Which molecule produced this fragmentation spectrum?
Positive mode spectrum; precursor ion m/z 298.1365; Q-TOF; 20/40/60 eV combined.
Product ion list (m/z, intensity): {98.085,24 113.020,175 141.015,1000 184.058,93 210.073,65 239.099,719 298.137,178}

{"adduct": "[M+H]+", "neutral_mass": "297.1289", "precursor_ion": "C14H18F2N3O2+", "fragments": "239.099 C12H13F2N2O+, 210.073 C11H10F2NO+, 184.058 C9H8F2NO+, 141.015 C7H3F2O+, 113.020 C6H3F2+", "formula": "C14H17F2N3O2", "rdbe": "7", "groups": "amide, tertiary amine, benzene ring, piperazine, aryl fluoride", "smiles": "NC(=O)CCN1CCN(C(=O)c2ccc(F)cc2F)CC1"}
